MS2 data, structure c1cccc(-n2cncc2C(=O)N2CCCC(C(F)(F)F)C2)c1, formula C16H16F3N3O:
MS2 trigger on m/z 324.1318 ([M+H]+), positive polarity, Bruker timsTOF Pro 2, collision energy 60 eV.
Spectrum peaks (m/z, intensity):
70.029 ... 43
73.045 ... 38
77.020 ... 252
77.039 ... 210
89.039 ... 116
91.054 ... 68
95.011 ... 53
95.026 ... 108
97.045 ... 529
104.050 ... 90
116.050 ... 999
118.065 ... 103
128.050 ... 61
143.061 ... 179
145.077 ... 90
152.068 ... 61
154.084 ... 54
171.056 ... 330
Collision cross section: 168.5
